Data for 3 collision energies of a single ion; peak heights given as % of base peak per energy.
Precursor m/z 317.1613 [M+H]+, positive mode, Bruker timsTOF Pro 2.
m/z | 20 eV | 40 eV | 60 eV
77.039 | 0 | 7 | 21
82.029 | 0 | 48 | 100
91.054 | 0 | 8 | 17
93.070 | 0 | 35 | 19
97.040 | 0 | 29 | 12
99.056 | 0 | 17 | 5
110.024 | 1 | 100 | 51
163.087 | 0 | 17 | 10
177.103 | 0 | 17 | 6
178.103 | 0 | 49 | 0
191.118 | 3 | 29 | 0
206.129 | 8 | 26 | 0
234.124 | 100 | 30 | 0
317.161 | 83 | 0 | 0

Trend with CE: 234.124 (C12H16N3O2+) dominant early, 82.029 (C4H4NO+) dominant late.
- Main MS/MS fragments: 234.124 C12H16N3O2+; 206.129 C11H16N3O+; 191.118 C11H15N2O+; 177.103 C10H13N2O+; 163.087 C9H11N2O+; 110.024 C5H4NO2+; 99.056 C4H7N2O+; 97.040 C4H5N2O+
- What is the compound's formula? C16H20N4O3
- Annotated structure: CCc1nnc(C23CCCC2CN(C(=O)c2ocnc2C)C3)o1
- Title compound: 2-[(3aR,6aR)-2-(4-methyl-1,3-oxazole-5-carbonyl)-octahydrocyclopenta[c]pyrrol-3a-yl]-5-ethyl-1,3,4-oxadiazole
